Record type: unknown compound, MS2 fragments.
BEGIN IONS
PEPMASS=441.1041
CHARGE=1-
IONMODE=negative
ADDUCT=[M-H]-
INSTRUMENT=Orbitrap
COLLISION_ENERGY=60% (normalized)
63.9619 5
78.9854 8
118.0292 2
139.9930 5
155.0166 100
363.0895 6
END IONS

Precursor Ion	C21H18FN4O4S-
Fragments	155.0166 C7H7O2S-, 78.9854 CH3O2S-, 63.9619 O2S-
Formula	C21H19FN4O4S
Smiles	CC1(c2ccc(S(C)(=O)=O)cc2)NC(=O)N(Cc2ccn(-c3ccccc3F)n2)C1=O
